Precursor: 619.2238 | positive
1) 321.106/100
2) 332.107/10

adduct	[2M+Na]+
formula	C13H18N2O6
fragments	321.106 C13H18N2NaO6+
instrument	Bruker timsTOF Pro 2
collision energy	20 eV
ccs	226.9
